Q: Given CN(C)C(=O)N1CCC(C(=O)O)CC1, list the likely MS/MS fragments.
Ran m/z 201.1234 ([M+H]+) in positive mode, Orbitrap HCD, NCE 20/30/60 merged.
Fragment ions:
[41.0385,3.1%] <C3H5+>
[46.0651,5.2%] <C2H8N+>
[55.0541,2.1%] <C4H7+>
[56.0129,3.2%] <C2H2NO+>
[56.0493,3.6%] <C3H6N+>
[67.0540,17.2%] <C5H7+>
[72.0442,100.0%] <C3H6NO+>
[84.0806,12.9%] <C5H10N+>
[110.0599,7.9%] <C6H8NO+>
[112.0756,26.3%] <C6H10NO+>
[128.0705,10.1%] <C6H10NO2+>
[155.1179,2.3%] <C8H15N2O+>
[156.0654,33.6%] <C7H10NO3+>
[183.1129,5.9%] <C9H15N2O2+>
[201.1234,16.0%] <C9H17N2O3+>
